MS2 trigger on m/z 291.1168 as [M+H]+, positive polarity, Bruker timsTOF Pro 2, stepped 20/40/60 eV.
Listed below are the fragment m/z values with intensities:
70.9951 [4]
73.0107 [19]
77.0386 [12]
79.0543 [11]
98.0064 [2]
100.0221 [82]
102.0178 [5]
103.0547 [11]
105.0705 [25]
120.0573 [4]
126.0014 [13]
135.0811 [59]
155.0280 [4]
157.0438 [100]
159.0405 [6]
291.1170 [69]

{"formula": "C15H18N2O2S", "groups": "amide, methoxy, benzene ring, thiazole", "smiles": "s1cnc(C)c1C(=O)N(C)C(C)c1ccccc1OC"}
